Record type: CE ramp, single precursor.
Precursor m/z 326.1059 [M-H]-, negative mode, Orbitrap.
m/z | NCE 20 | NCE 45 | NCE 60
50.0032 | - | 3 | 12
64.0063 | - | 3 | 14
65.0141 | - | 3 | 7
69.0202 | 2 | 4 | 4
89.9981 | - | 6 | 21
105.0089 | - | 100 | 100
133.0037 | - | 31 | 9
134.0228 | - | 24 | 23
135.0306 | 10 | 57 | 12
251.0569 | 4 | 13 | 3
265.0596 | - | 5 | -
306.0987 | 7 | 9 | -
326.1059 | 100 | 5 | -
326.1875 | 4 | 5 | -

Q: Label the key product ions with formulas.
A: 251.0569 C13H7N4O2-, 135.0306 C5H3N4O-, 134.0228 C5H2N4O-
Q: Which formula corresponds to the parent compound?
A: C16H14FN5O2
Q: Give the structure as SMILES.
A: O=C(c1[nH]nc2nc[nH]c(=O)c12)N(Cc1ccccc1F)C1CC1
